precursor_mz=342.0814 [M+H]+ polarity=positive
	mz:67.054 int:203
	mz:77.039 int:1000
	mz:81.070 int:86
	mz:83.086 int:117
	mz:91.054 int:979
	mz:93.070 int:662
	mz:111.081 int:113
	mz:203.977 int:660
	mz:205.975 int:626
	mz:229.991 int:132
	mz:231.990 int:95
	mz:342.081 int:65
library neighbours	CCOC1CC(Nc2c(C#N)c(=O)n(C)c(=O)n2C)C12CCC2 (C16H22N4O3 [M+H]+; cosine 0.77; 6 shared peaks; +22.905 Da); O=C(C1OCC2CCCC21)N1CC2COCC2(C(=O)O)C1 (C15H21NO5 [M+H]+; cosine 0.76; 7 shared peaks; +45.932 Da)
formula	C14H20BrN3O2
rdbe	6
smiles	CCOC1CC(Nc2cnn(C)c(=O)c2Br)C12CCC2
instrument	Bruker timsTOF Pro 2
collision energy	40 eV
ccs	167.5
